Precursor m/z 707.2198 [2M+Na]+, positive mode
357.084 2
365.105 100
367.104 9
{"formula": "C17H18N4O2S", "instrument": "Bruker timsTOF Pro 2", "collision_energy": "20/40/60 eV combined", "ccs": "270.4"}
